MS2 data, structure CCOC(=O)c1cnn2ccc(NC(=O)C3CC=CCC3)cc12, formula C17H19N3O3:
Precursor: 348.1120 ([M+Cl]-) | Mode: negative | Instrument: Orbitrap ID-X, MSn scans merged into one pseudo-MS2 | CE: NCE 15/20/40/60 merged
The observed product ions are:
Ion m/z, Intensity [%]
41.998, 12
104.038, 5
104.051, 7
131.049, 43
132.057, 22
158.036, 9
175.039, 5
180.033, 5
204.078, 59
230.057, 8
240.114, 6
258.088, 6
280.086, 6
284.104, 11
312.135, 100
